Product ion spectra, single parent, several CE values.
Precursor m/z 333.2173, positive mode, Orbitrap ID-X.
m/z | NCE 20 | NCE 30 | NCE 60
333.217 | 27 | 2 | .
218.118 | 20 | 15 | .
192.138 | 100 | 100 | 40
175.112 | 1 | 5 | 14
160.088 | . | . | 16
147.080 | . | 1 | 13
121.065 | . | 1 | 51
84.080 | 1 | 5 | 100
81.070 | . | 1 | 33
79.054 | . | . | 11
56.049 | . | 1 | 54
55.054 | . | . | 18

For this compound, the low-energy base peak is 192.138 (C12H18NO+) and the high-energy base peak is 84.080 (C5H10N+).
adduct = [M+H]+
fragments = 218.118 C13H16NO2+, 192.138 C12H18NO+, 175.112 C12H15O+, 160.088 C11H12O+, 147.080 C10H11O+, 121.065 C8H9O+, 84.080 C5H10N+, 81.070 C6H9+
formula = C19H28N2O3
smiles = COc1cccc(C2CCN(C(=O)NC3CCC(O)CC3)CC2)c1
